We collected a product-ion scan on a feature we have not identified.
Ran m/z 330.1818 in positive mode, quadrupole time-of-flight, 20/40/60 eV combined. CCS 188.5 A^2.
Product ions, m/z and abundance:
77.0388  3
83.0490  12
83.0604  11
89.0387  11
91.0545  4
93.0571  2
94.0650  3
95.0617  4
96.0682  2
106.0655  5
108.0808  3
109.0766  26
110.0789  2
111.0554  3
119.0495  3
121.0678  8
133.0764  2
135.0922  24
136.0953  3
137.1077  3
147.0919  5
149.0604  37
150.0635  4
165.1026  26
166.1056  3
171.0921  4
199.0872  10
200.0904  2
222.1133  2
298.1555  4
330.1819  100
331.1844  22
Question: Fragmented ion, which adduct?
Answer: [M+H]+
Question: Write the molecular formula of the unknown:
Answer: C18H23N3O3
Question: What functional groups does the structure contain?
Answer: amide; methoxy; benzene ring; imidazole
Question: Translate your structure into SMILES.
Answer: c1c(COC)cccc1C(=O)NC1CCOC(c2cncn2C)C1
